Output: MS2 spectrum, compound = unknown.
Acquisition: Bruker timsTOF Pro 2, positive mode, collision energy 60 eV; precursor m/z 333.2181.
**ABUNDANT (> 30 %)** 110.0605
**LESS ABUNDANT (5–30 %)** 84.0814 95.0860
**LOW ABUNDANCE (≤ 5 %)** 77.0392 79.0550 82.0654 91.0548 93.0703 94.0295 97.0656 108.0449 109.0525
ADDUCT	[M+H]+
FORMULA	C19H28N2O3
SMILES	Cc1cnccc1OC1CCN(C(=O)CCC2CCOCC2)CC1
